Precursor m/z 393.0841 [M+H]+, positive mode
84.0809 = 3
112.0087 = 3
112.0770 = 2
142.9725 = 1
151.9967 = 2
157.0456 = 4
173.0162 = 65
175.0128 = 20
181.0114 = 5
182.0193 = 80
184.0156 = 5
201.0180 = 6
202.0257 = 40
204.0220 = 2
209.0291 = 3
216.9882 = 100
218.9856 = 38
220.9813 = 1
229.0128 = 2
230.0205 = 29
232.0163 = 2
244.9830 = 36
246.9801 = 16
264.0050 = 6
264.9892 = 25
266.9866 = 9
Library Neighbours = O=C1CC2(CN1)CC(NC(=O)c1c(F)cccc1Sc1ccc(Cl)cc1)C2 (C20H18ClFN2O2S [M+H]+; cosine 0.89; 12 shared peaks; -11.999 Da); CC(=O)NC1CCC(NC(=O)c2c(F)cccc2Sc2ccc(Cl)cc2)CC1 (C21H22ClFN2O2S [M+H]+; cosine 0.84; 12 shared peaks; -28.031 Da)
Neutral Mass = 392.0762
Formula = C19H18ClFN2O2S
Fragments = 264.9892 C13H7ClFOS+, 264.0050 C13H8ClFNS+, 201.0180 C12H6FS+
Rdbe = 11
Smiles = CC1CCNC(=O)C1NC(=O)c1c(F)cccc1Sc1ccc(Cl)cc1
Name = 2-[(4-chlorophenyl)sulfanyl]-6-fluoro-N-(4-methyl-2-oxopiperidin-3-yl)benzamide
Instrument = Bruker timsTOF Pro 2
Collision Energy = 60 eV
Ccs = 182.7
